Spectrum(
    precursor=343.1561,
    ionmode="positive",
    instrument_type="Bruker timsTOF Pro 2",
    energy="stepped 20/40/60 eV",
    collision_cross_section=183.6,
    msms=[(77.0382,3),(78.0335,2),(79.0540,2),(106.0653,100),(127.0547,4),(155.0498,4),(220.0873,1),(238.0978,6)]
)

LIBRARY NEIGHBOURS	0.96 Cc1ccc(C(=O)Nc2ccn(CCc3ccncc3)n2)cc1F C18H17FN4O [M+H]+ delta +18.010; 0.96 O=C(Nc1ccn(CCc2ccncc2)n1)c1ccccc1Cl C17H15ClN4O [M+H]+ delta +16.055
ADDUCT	[M+H]+
FORMULA	C21H18N4O
FRAGMENTS	238.0978 C14H12N3O+; 155.0498 C11H7O+; 127.0547 C10H7+; 106.0653 C7H8N+; 77.0382 C6H5+
DIAGNOSTIC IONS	77.0382 = phenyl
RDBE	15
SMILES	O=C(Nc1ccn(CCc2ccncc2)n1)c1cccc2ccccc12
